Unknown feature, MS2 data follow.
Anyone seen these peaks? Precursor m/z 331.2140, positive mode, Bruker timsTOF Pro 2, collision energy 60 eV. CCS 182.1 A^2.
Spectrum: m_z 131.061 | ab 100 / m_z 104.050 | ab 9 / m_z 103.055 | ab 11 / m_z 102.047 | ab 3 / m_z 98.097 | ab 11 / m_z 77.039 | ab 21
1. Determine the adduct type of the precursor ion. [M+H]+
2. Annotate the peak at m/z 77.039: C6H5+
3. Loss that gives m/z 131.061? C10H20N2O2
4. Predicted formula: C18H26N4O2
5. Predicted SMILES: CC(C)NC(=O)OCC1CCCCN1Cc1ccc2cn[nH]c2c1
6. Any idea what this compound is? {1-[(1H-indazol-6-yl)methyl]piperidin-2-yl}methyl N-(propan-2-yl)carbamate
